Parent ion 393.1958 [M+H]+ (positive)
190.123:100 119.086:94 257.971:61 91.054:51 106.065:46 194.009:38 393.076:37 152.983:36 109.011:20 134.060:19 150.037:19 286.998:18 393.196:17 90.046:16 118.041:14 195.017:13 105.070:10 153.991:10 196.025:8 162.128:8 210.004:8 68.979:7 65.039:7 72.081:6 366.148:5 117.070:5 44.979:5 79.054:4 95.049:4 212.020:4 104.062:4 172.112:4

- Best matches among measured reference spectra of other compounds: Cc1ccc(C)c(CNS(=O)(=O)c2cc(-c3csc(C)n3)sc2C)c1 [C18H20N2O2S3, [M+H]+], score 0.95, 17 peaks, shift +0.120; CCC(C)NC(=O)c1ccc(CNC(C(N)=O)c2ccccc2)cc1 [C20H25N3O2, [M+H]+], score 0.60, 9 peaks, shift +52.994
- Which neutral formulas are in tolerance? C17H22F2N8O (+0.2 ppm), C19H28N4O3S (+0.8 ppm), C10H29ClN8O6 (-3.4 ppm), C18H32O7S (+4.2 ppm); 42 CHNOPSFCl formulas within 5 ppm
- Which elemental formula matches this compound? C19H28N4O3S
- Which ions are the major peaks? 190.123 C12H16NO+; 134.060 C8H8NO+; 106.065 C7H8N+; 91.054 C7H7+; 90.046 C7H6+
- Diagnostic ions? 91.054 = benzyl/tropylium
- Class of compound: Benzene and substituted derivatives / Benzoic acids and derivatives
- Known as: N-(BUTAN-2-YL)-4-{[4-(DIMETHYLSULFAMOYL)-3,5-DIMETHYL-1H-PYRAZOL-1-YL]METHYL}BENZAMIDE
- Give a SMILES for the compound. CCC(C)NC(=O)c1ccc(Cn2nc(C)c(S(=O)(=O)N(C)C)c2C)cc1
- Instrument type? Orbitrap ID-X, MSn scans merged into one pseudo-MS2
- Energy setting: merged NCE 20/30/40/60
